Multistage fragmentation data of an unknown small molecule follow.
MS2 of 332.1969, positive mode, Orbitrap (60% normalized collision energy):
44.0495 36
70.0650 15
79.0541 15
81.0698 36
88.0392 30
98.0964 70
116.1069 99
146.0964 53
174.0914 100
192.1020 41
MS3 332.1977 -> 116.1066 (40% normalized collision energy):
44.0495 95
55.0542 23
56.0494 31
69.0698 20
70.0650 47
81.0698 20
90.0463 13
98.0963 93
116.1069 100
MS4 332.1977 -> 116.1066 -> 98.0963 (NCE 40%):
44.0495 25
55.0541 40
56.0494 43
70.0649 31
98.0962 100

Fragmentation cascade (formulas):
C18H26N3O3+ -(C12H12N2O2)-> C6H14NO+ -(H2O)-> C6H12N+
Q: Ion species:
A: [M+H]+
Q: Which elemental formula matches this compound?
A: C18H25N3O3
Q: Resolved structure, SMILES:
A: O=C(NCc1cccc(N2CCCC2=O)c1)N1CCCC(CO)C1
